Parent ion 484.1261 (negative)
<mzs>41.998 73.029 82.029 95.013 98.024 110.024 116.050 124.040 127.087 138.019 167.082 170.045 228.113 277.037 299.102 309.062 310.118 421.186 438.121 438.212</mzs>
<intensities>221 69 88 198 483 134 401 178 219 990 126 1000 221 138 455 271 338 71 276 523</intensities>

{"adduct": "[M+HCOO]-", "formula": "C23H22ClN3O4", "fragments": "438.121 C23H21ClN3O4-; 309.062 C14H14ClN2O4-; 170.045 C7H8NO4-; 124.040 C6H6NO2-; 116.050 C8H6N-; 98.024 C4H4NO2-; 95.013 C5H3O2-; 41.998 CNO-", "smiles": "COC(=O)C(Cc1c[nH]c2ccccc12)NC(=O)C1CC(=O)N(c2ccccc2Cl)C1", "instrument": "Orbitrap ID-X, MSn scans merged into one pseudo-MS2", "collision_energy": "stepped or merged NCE 15/20/40/60"}
